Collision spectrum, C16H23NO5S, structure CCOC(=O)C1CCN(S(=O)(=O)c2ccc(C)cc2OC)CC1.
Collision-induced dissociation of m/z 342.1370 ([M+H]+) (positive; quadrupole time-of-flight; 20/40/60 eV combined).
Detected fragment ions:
abundant (> 30 %): 91.0544 [C7H7+] 121.0654 [C8H9O+] 185.0275 [C8H9O3S+] 268.1007 [C13H18NO3S+]. less abundant (5–30 %): 77.0387 [C6H5+] 137.0603 [C8H9O2+] 296.0954 [C14H18NO4S+] 342.1371 [C16H24NO5S+].
CCS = 174.4
